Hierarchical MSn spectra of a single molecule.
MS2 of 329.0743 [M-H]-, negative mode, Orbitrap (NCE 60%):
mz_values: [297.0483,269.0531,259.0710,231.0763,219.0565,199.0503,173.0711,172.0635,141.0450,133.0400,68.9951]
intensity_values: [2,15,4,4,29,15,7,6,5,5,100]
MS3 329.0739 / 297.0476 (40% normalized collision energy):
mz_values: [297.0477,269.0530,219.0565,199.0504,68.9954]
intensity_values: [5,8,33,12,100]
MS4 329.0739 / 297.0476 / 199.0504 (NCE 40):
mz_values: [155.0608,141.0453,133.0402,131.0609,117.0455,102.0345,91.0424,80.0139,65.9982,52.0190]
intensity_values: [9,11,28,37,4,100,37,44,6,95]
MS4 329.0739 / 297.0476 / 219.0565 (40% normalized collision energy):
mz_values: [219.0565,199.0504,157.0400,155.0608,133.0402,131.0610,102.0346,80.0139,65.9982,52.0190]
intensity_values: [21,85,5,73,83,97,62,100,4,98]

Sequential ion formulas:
C14H12F3N2O4-, minus CH4O gives C13H8F3N2O3-, minus C2HF3O gives C11H7N2O2-
FORMULA: C14H13F3N2O4
CLASS: Pyrazoles
SMILES: COC(=O)C(O)(c1c(C)[nH]n(-c2ccccc2)c1=O)C(F)(F)F
